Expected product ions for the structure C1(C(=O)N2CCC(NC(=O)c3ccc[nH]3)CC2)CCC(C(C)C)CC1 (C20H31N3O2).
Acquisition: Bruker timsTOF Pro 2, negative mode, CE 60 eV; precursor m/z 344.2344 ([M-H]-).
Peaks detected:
strong (>30%): 66.035 [C4H4N-] 109.041 [C5H5N2O-]
medium (5-30%): 91.030 [C5H3N2-] 163.088 [C9H11N2O-] 168.141 [C10H18NO-] 135.056 [C7H7N2O-]
weak (<5%): 192.115 [C10H14N3O-] 108.045 [C6H6NO-] 175.088 [C10H11N2O-]
CCS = 203.4
